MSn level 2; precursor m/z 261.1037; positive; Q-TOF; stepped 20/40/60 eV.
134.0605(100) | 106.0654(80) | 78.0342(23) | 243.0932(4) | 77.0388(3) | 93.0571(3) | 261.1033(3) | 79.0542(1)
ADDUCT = [M+H]+
NEUTRAL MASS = 260.0961
CANDIDATE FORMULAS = C6H15ClF2N6O (+0.1 ppm), C14H13FN2O2 (+1.2 ppm), C8H19Cl2FN4 (-2.5 ppm); 23 CHNOPSFCl formulas within 10 ppm
FORMULA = C14H13FN2O2
PRECURSOR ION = C14H14FN2O2+
SMILES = O=C(CCc1ccccn1)Nc1cc(F)ccc1O
NAME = N-(5-fluoro-2-hydroxyphenyl)-3-(pyridin-2-yl)propanamide
